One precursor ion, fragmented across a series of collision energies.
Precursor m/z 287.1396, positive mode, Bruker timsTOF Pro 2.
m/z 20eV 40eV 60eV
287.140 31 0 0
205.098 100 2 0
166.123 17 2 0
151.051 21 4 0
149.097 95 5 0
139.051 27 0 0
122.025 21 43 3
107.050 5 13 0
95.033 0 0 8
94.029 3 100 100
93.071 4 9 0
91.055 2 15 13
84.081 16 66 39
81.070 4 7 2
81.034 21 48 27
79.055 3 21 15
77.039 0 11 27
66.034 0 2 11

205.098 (C11H13N2O2+) is most intense at low collision energy but is overtaken by 94.029 (C5H4NO+) at high collision energy.
1. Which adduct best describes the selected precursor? [M+H]+
2. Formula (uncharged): C16H18N2O3
3. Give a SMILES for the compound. O=C(c1ncccc1O)N1CCCCCC1c1ccco1
